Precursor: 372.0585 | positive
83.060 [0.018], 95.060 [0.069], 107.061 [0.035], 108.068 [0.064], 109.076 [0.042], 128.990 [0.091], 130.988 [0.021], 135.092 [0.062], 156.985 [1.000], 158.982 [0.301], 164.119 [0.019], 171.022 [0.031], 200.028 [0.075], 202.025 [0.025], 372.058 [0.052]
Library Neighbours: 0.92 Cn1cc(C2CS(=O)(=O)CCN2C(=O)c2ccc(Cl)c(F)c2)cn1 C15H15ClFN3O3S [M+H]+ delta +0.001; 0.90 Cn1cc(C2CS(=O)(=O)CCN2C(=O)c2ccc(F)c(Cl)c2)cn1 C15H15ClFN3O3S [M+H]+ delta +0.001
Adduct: [M+H]+
Candidate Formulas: C15H15ClFN3O3S (+1.5 ppm), C16H13F3NO4P (-5.9 ppm), C11H16F6NO2PS (-8.4 ppm), C26H7F2N (-9.2 ppm); 159 CHNOPSFCl formulas within 10 ppm
Formula: C15H15ClFN3O3S
Precursor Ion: C15H16ClFN3O3S+
Rdbe: 9
Smiles: Cn1cc(C2CS(=O)(=O)CCN2C(=O)c2cc(F)cc(Cl)c2)cn1
Instrument: Bruker timsTOF Pro 2
Collision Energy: 40 eV
Ccs: 188.4
